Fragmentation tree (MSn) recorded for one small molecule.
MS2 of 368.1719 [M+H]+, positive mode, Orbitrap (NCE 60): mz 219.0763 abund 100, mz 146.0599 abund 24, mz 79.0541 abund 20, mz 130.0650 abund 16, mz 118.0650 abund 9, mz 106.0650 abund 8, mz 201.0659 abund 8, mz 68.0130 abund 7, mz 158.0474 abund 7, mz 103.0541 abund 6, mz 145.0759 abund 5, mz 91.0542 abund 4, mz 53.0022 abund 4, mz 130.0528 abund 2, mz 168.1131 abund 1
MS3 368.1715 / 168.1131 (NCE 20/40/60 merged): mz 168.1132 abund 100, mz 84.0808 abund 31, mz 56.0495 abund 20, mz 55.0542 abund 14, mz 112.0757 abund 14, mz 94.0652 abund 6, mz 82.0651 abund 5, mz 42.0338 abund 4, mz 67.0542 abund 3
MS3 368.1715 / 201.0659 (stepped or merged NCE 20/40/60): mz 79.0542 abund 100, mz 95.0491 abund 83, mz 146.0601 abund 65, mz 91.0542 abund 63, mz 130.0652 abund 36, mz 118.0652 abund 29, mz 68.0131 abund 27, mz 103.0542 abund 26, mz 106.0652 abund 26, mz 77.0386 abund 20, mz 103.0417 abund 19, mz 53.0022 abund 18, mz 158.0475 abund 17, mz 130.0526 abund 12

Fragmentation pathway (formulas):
C19H22N5O3+, minus C11H8N2O2 gives C8H14N3O+
C19H22N5O3+, minus C8H13N3O gives C11H9N2O2+
{"formula": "C19H21N5O3", "smiles": "Cc1ccc(-n2[nH]c(C(=O)N3CCC(c4nc(C)no4)CC3)cc2=O)cc1"}
